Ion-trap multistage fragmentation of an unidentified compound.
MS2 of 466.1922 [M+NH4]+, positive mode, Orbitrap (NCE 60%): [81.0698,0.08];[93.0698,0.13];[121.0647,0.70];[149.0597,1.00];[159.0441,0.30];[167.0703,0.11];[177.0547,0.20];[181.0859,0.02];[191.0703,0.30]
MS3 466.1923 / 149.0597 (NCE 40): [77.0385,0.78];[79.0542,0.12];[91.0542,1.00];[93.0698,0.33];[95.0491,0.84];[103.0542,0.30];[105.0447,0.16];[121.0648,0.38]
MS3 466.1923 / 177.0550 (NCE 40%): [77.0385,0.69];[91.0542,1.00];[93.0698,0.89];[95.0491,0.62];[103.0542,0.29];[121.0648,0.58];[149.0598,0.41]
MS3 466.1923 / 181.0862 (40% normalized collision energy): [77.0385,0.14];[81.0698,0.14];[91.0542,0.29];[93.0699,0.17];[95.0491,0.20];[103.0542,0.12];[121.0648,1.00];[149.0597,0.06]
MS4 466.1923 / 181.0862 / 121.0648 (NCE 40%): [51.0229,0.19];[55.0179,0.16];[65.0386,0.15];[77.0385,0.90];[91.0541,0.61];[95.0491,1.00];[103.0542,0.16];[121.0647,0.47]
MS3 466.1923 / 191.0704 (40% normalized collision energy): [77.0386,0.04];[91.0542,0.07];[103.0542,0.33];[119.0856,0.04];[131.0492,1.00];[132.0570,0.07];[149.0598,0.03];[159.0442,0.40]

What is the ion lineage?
C19H32NO12+, minus C10H23NO10 gives C9H9O2+
C19H32NO12+, minus C9H23NO9 gives C10H9O3+
C19H32NO12+, minus C9H19NO9 gives C10H13O3+, minus C2H4O2 gives C8H9O+
C19H32NO12+, minus C8H21NO9 gives C11H11O3+
So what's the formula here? C19H28O12
Identify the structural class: Lipids and lipid-like molecules > Prenol lipids > Terpene glycosides
Biosynthetic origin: Terpenoids / Monoterpenoids
What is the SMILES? COC(=O)C1=COC(OC2OC(CO)C(O)C(O)C2O)C2C1C(O)CC2(C)OC(C)=O
What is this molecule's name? 8-O-Acetyl shanzhiside methyl ester
Which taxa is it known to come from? Barleria lupulina, Barleria prionitis, Phlomoides rotata, Phlomis spinidens and 6 more
